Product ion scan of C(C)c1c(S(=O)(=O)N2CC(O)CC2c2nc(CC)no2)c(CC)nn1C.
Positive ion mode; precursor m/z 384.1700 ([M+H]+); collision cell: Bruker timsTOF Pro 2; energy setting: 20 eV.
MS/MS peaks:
201.070:100 286.123:74[C12H20N3O3S+] 384.171:23[C16H26N5O4S+] 219.081:9 166.098:3[C8H12N3O+]
Ion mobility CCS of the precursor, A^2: 181.8
